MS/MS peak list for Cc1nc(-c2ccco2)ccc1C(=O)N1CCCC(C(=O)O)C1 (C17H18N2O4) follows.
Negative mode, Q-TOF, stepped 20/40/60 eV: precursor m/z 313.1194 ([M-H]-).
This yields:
abundant (30-100%) | 158.0612 269.1294 313.1193
less abundant (5-30%) | 130.0653 267.0807
low abundance (0-5%) | 112.0220 129.0579 140.0501
